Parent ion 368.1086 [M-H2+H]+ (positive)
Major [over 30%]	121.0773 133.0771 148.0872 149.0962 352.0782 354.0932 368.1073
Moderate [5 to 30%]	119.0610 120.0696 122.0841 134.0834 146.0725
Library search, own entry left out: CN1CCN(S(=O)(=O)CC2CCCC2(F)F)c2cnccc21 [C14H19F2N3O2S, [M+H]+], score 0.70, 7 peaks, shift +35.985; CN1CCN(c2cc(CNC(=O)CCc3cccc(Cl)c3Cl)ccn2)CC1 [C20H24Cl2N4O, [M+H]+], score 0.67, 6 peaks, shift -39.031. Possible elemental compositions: C16H20FN3O4S (+3.0 ppm), C13H24FN3O4S2 (-6.1 ppm), C15H23F3NO2PS (+8.3 ppm); 102 CHNOPSFCl formulas within 10 ppm. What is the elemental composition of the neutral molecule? C16H20FN3O4S. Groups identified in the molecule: methoxy, sulfonamide, benzene ring, imidazole, aryl fluoride. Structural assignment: c12nccn1CCC(CNS(=O)(=O)c1cc(OC)c(OC)cc1F)C2. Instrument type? Bruker timsTOF Pro 2. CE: 40 eV. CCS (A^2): 187.6.
